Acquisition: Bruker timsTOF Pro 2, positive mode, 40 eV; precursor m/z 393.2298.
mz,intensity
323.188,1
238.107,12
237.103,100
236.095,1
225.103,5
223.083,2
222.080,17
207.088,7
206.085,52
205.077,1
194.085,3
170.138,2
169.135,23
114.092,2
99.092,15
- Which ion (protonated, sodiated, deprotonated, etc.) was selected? [M+H]+
- Suggest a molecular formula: C23H28N4O2
- Candidate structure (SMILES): COc1ccc(-n2c(CN3CCN(C(=O)C(C)C)CC3)nc3ccccc32)cc1
